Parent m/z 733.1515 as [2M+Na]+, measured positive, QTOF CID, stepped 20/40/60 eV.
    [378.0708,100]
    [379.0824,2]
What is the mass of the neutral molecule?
355.0814
State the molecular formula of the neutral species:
C12H16F3N3O4S
